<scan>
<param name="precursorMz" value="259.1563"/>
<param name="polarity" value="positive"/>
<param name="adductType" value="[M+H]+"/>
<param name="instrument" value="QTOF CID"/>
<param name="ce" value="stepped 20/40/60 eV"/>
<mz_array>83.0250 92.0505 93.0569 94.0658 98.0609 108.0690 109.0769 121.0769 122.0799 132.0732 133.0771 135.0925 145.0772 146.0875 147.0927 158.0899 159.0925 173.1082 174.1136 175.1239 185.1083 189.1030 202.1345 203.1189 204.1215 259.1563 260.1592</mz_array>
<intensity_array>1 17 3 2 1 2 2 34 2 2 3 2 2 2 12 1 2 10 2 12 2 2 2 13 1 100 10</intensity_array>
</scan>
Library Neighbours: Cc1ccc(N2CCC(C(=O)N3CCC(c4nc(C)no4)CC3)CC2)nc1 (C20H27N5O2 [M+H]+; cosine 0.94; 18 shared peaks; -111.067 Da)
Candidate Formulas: C11H19FN4O2 (-0.7 ppm), C13H23ClN2O (-3.4 ppm), C14H18N4O (+3.7 ppm), C9H18F4N4 (+8.8 ppm), C13H22O5 (+8.9 ppm); 11 CHNOPSFCl formulas within 10 ppm
Formula: C14H18N4O
Precursor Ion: C14H19N4O+
Rdbe: 8
Smiles: Cc1cccc(N2CCC(c3nc(C)no3)CC2)n1
